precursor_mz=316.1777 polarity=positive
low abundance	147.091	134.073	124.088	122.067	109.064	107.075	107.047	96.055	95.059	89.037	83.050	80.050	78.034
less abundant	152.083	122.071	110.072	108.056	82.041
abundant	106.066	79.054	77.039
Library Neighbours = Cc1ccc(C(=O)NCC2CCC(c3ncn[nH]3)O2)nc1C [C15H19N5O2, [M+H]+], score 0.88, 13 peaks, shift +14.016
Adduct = [M+H]+
Formula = C16H21N5O2
Fragments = 110.072 C5H8N3+, 108.056 C5H6N3+, 106.066 C7H8N+, 82.041 C3H4N3+, 77.039 C6H5+
Rdbe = 9
Groups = amide; pyridine
Smiles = N(C)(CC1OCCC1c1ncn[nH]1)C(=O)c1ccc(C)c(C)n1
Instrument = Bruker timsTOF Pro 2
Collision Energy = 60 eV
Ccs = 168.5
